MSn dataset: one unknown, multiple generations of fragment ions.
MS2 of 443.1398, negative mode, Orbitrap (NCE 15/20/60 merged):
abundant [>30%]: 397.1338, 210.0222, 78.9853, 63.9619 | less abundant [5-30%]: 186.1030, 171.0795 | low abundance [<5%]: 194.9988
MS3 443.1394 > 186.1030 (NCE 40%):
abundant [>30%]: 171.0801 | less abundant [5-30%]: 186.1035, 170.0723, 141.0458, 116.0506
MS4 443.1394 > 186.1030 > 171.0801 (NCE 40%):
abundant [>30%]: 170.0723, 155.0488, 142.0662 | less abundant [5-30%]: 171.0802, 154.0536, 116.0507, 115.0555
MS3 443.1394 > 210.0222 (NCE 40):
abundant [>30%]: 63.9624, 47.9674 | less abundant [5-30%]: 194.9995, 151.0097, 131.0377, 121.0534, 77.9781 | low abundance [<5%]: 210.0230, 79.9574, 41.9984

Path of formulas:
C21H23N4O5S- -(C10H11NO5S)-> C11H12N3- -(CH3)-> C10H9N3-
C21H23N4O5S- -(C12H15N3O2)-> C9H8NO3S-
In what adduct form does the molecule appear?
[M+HCOO]-
Suggest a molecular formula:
C20H22N4O3S
Please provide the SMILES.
Cc1nn(C)c(NC(=O)Nc2ccc(CS(C)(=O)=O)cc2)c1-c1ccccc1
